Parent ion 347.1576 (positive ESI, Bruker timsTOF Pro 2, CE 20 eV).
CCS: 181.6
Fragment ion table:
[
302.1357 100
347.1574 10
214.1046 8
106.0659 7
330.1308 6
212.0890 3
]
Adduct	[M+H]+
Formula	C19H20F2N2O2
Smiles	NC(C(=O)N1CCC(Oc2ccc(F)cc2F)CC1)c1ccccc1
Name	2-amino-1-[4-(2,4-difluorophenoxy)piperidin-1-yl]-2-phenylethan-1-one
